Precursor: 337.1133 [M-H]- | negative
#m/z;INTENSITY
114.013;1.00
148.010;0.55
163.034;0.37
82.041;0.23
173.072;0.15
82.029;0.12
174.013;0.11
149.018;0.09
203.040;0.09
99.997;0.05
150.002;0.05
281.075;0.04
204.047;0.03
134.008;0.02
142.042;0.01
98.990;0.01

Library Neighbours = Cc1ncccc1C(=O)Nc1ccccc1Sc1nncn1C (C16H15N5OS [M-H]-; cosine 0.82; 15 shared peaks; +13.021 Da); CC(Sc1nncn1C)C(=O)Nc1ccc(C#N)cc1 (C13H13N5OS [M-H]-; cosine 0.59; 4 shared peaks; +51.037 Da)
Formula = C18H18N4OS
Precursor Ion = C18H17N4OS-
Smiles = Cc1cc(C)cc(C(=O)Nc2ccccc2Sc2nncn2C)c1
Name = 3,5-dimethyl-N-{2-[(4-methyl-4H-1,2,4-triazol-3-yl)sulfanyl]phenyl}benzamide
Instrument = Bruker timsTOF Pro 2
Collision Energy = 40 eV
Ccs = 184.3
